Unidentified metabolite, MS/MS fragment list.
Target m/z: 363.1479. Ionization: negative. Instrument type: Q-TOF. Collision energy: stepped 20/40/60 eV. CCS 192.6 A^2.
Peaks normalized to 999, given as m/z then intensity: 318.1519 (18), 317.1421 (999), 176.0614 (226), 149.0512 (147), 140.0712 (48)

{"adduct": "[M+HCOO]-", "formula": "C16H19FN4O2", "smiles": "O=C(Nc1cnn(-c2ccccc2F)c1)NC1CCC(O)CC1"}
